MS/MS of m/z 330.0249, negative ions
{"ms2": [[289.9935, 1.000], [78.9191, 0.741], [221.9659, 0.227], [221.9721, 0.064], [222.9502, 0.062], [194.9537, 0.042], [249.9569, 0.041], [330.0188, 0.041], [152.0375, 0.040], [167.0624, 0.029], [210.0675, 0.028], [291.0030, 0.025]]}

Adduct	[M-H]-
Neutral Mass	331.0320
Formula	C15H14BrN3O
Fragments	289.9935 C12H9BrN3O-, 221.9659 C8H5BrN3-, 78.9191 Br-
Groups	amide; pyridine; aryl bromide
Smiles	C=C1CC(C)(C(=O)Nc2ccc3cc(Br)cnc3n2)C1
Name	N-(6-bromo-1,8-naphthyridin-2-yl)-1-methyl-3-methylidenecyclobutane-1-carboxamide
Instrument	Bruker timsTOF Pro 2
Collision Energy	40 eV
Ccs	173.6
